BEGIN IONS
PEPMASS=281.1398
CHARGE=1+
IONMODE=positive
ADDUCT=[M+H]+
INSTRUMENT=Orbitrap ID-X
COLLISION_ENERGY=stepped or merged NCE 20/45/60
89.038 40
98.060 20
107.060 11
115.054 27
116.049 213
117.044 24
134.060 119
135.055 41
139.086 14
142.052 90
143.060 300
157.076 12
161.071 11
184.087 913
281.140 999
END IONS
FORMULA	C16H16N4O
SMILES	CCc1cc(Oc2ccc(-n3cccn3)cc2)nc(C)n1
